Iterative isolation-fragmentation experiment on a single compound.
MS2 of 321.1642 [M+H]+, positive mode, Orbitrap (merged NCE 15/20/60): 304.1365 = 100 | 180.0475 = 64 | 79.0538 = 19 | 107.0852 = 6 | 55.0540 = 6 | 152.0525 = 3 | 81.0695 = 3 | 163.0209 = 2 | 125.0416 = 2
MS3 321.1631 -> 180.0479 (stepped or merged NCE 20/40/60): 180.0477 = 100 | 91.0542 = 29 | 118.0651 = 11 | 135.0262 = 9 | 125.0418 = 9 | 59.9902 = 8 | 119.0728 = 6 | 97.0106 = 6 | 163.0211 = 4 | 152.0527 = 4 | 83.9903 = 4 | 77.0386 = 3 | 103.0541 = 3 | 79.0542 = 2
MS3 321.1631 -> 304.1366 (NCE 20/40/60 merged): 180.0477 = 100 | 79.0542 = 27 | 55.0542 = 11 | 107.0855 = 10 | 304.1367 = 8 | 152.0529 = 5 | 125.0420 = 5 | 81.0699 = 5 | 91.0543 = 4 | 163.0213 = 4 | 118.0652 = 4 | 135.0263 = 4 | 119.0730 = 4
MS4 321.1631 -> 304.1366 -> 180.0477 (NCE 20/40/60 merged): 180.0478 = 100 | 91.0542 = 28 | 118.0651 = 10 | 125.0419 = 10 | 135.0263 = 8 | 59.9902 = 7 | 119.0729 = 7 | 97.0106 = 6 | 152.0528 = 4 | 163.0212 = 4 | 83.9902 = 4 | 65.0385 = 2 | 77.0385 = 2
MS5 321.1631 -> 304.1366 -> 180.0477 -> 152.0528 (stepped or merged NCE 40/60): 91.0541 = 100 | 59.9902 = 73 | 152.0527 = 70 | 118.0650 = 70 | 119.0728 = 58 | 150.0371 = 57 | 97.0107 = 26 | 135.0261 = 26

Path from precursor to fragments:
C17H25N2O2S+ -(C8H15NO)-> C9H10NOS+
C17H25N2O2S+ -(H3N)-> C17H22NO2S+ -(C8H12O)-> C9H10NOS+ -(CO)-> C8H10NS+
1. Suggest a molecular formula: C17H24N2O2S
2. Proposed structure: NC(=O)c1c(NC(=O)CCC2CCCC2)sc2c1CCCC2
